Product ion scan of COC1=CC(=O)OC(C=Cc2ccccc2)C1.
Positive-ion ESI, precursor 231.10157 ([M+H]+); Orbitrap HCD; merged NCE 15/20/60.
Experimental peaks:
**+++, > 30 %** 185.09623 [C13H13O+]	181.06500 [C13H9O+]	155.08544 [C12H11+]	153.06976 [C12H9+]	152.06192 [C12H8+]	128.06183 [C10H8+]	115.05409 [C9H7+]
**++, 5–30 %** 231.10203 [C14H15O3+]	213.09129 [C14H13O2+]	199.07551 [C13H11O2+]	187.11185 [C13H15O+]	171.08061 [C12H11O+]	169.06488 [C12H9O+]	157.06474 [C11H9O+]	129.06975 [C10H9+]	95.04891 [C6H7O+]	91.05398 [C7H7+]	68.99683 [C3HO2+]	55.01775 [C3H3O+]
